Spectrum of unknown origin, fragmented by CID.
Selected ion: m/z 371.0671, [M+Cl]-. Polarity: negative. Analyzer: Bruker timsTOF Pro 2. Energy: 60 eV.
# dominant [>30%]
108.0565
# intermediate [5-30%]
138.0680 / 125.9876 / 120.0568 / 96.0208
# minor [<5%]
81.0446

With [M+Cl]- as the ion type, we get M = 371.0671 - 34.9694 = 336.0977.
Of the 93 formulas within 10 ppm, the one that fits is C15H17ClN4O3 (-3.6 ppm, RDBE 9).
Annotated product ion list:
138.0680 C6H8N3O-, loss of C9H9Cl2NO2
120.0568 C6H6N3-, loss of C9H11Cl2NO3
108.0565 C5H6N3-, loss of C10H11Cl2NO3
96.0208 C3H2N3O-, loss of C12H15Cl2NO2
Interpreted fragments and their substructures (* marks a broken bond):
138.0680 *C1CCOC1c1ncn[nH]1
96.0208 *OC(*)c1ncn[nH]1
ID: COc1ccc(C(=O)NCC2CCOC2c2ncn[nH]2)cc1Cl  FORMULA: C15H17ClN4O3
